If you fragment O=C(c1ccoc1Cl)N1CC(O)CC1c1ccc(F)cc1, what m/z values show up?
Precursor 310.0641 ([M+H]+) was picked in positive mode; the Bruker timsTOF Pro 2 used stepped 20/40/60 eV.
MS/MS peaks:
**Short** 100.979 / 214.027 [C9H9ClNO3+] / 292.054 [C15H12ClFNO2+]
**Medium** 72.985 [C3H2Cl+] / 86.964 / 146.001 / 147.061 [C10H8F+] / 188.011 [C7H7ClNO3+] / 310.065 [C15H14ClFNO3+]
**Tall** 128.974 [C5H2ClO2+]
Collision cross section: 163.1
